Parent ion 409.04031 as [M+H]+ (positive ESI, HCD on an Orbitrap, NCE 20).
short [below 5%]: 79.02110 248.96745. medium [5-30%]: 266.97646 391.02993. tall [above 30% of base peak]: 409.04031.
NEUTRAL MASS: 408.0334
FORMULA: C18H13BrN6O
SMILES: O=C(Nc1cn[nH]c1-c1ccccn1)c1ccn(-c2ccc(Br)cc2)n1
